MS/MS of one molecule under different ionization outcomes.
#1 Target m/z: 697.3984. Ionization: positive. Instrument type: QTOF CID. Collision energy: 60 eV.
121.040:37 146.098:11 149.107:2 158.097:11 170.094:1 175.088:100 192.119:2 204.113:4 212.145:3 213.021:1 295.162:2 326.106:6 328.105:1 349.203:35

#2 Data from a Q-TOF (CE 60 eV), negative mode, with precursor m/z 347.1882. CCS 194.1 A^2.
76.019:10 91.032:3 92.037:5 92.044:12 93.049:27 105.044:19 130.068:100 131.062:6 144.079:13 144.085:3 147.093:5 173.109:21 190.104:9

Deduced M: 348.1956 from 697.3984 as [2M+H]+, 348.1955 from 347.1882 as [M-H]-.
formula	C21H24N4O
fragments	from the [M-H]- precursor, 173.109 C11H13N2-, 131.062 C8H7N2-, 130.068 C9H8N-, 92.037 C5H4N2-, 76.019 C5H2N-
smiles	Cc1cccc2c(CCNC(=O)c3ccc(NCC4CC4)nc3)c[nH]c12
name	6-[(cyclopropylmethyl)amino]-N-[2-(7-methyl-1H-indol-3-yl)ethyl]pyridine-3-carboxamide
